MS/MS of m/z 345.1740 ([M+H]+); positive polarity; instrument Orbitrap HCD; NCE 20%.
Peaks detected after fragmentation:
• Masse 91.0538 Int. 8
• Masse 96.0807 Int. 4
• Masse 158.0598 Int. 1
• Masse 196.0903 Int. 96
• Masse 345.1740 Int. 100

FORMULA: C18H24N4OS
FRAGMENTS: 196.0903 C9H14N3S+; 96.0807 C6H10N+; 91.0538 C7H7+
SMILES: Cc1nnc(C2CCN(CC(=O)Nc3ccc(C)c(C)c3)CC2)s1
